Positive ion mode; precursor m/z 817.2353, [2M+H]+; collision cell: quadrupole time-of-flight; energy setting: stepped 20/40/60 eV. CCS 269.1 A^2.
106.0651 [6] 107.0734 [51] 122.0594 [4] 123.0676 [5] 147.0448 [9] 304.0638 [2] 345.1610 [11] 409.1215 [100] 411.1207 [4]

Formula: C22H20N2O4S
Fragments: 409.1215 C22H21N2O4S+; 147.0448 C9H7O2+; 107.0734 C7H9N+
Smiles: CN(c1ccccc1)S(=O)(=O)c1cccc(NC(=O)c2ccc3c(c2)CCO3)c1
Name: N-{3-[methyl(phenyl)sulfamoyl]phenyl}-2,3-dihydro-1-benzofuran-5-carboxamide
